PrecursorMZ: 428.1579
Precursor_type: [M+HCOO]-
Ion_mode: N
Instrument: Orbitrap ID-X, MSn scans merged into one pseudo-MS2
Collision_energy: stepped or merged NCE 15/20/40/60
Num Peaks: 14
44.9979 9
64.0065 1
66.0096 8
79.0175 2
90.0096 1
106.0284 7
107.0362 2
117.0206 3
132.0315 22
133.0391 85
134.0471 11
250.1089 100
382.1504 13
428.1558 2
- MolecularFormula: C19H21N5O4
- Identify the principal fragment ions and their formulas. 382.1504 C19H20N5O4-; 134.0471 C5H4N5-; 133.0391 C5H3N5-; 132.0315 C5H2N5-
- Which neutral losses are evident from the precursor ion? CH2O2 (formic acid from the adduct) to 382.1504
- What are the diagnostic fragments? 134.0471 = deprotonated adenine
- How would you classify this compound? Purine nucleosides
- What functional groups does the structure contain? alcohol, benzene ring, imidazole, pyrimidine
- In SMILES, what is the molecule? n1cnc(NC2CCc3ccccc32)c2ncn(C3OC(CO)C(O)C3O)c12
